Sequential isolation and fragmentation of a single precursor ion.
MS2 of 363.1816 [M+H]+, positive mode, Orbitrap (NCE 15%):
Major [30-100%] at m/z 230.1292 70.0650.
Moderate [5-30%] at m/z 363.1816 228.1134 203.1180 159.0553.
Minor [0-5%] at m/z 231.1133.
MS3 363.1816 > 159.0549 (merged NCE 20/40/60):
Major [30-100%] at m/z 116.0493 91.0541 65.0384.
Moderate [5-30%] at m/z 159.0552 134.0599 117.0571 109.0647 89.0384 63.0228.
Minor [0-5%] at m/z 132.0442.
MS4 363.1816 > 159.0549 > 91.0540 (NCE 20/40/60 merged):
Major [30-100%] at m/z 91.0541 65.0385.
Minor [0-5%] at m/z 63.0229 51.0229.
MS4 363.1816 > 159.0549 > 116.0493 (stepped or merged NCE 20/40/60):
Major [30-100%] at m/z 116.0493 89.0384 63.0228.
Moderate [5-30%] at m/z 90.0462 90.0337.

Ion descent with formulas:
C21H23N4O2+ -(C12H16N2O)-> C9H7N2O+ -(C2N2O)-> C7H7+
C21H23N4O2+ -(C12H16N2O)-> C9H7N2O+ -(CHNO)-> C8H6N+
{"formula": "C21H22N4O2", "smiles": "Cc1ccc(NC(=O)N2CCCC2c2nc(-c3ccccc3C)no2)cc1", "name": "N-(4-methylphenyl)-2-[3-(2-methylphenyl)-1,2,4-oxadiazol-5-yl]pyrrolidine-1-carboxamide"}
